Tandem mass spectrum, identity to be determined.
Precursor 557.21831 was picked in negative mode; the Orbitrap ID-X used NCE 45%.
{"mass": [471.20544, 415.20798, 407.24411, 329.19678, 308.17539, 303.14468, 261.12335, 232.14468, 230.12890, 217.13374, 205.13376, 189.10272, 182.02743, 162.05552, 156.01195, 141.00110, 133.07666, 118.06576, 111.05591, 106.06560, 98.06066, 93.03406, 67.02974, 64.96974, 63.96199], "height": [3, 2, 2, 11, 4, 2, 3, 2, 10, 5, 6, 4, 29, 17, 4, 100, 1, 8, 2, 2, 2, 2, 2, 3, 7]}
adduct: [M-H]-
formula: C26H34N6O6S
smiles: N(C(=O)C1CCCN1S(=O)(=O)c1ccccc1)C(Cc1ccc(NC(=O)CCCCN=C(N)N)cc1)C(=O)O
